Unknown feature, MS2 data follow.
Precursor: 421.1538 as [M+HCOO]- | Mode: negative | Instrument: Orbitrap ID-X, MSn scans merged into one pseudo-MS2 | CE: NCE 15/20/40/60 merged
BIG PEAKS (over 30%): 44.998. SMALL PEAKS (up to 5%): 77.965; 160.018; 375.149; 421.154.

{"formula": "C18H24N4O3S", "name": "1-[(1-methyl-1H-imidazol-4-yl)sulfonyl]-N-(2-phenylethyl)piperidine-4-carboxamide", "smiles": "Cn1cnc(S(=O)(=O)N2CCC(C(=O)NCCc3ccccc3)CC2)c1"}
